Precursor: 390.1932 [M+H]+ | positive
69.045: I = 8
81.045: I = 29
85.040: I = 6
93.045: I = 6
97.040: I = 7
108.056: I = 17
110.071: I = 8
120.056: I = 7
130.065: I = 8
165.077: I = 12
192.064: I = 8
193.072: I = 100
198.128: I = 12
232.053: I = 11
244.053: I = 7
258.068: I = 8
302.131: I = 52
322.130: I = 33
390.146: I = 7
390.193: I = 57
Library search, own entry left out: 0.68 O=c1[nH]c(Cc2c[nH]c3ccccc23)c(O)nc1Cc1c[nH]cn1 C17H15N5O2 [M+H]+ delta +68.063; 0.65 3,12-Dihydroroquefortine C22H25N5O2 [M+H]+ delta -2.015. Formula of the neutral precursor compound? C22H23N5O2. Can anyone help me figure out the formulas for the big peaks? 322.130 C17H16N5O2+, 198.128 C14H16N+, 193.072 C8H9N4O2+, 165.077 C7H9N4O+, 130.065 C9H8N+, 110.071 C5H8N3+, 108.056 C5H6N3+, 81.045 C4H5N2+. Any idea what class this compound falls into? Organoheterocyclic compounds > Indoles and derivatives > Pyrroloindoles. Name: Roquefortine C. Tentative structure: C=CC(C)(C)C12CC3C(=O)NC(=Cc4cnc[nH]4)C(=O)N3C1Nc1ccccc12. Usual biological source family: Trichocomaceae. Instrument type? Orbitrap ID-X, MSn scans merged into one pseudo-MS2. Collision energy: NCE 20/30/40/60 merged.
